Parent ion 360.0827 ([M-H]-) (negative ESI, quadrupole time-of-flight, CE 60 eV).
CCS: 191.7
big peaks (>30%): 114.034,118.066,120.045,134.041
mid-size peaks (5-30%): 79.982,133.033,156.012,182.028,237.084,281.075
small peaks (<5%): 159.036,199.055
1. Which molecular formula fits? C17H16FN3O3S
2. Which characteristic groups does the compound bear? amide, sulfonamide, benzene ring, indole, aryl fluoride
3. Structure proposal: CC(NC(=O)c1cc2cc(F)ccc2[nH]1)c1ccc(S(N)(=O)=O)cc1
4. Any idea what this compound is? 5-fluoro-N-[1-(4-sulfamoylphenyl)ethyl]-1H-indole-2-carboxamide
